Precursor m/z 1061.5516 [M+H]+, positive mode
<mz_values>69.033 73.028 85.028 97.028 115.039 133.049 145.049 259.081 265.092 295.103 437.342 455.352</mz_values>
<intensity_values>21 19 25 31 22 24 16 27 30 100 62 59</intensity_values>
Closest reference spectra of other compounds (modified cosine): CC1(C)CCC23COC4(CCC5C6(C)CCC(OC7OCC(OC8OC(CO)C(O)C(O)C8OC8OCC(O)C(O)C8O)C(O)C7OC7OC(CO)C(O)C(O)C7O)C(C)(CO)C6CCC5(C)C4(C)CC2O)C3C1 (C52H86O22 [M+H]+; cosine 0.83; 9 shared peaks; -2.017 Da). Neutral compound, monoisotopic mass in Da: 1060.5454. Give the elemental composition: C52H84O22. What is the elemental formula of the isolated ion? C52H85O22+. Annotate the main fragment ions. 455.352 C30H47O3+, 437.342 C30H45O2+, 295.103 C11H19O9+, 265.092 C10H17O8+, 97.028 C5H5O2+. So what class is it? Lipids and lipid-like molecules > Prenol lipids. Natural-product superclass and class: Terpenoids; Triterpenoids; Oleanane triterpenoids. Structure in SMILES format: CC1(C=O)CCC23COC4(CCC5C6(C)CCC(OC7OCC(OC8OC(CO)C(O)C(O)C8OC8OCC(O)C(O)C8O)C(O)C7OC7OC(CO)C(O)C(O)C7O)C(C)(C)C6CCC5(C)C4(C)CC2O)C3C1. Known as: Ardisiacrispin A. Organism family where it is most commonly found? Primulaceae. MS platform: Orbitrap ID-X. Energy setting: stepped or merged NCE 15/20/60.
